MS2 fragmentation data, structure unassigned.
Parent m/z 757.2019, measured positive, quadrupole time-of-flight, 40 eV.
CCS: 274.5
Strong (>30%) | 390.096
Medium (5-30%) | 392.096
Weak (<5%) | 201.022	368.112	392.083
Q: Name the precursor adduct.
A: [2M+Na]+
Q: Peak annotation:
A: 201.022 C8H9O4S+
Q: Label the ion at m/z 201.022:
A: C8H9O4S+
Q: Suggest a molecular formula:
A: C15H20F3NO4S
Q: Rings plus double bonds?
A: 5
Q: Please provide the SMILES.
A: COc1ccc(S(=O)(=O)NC2CCCC(C(F)(F)F)C2)cc1OC
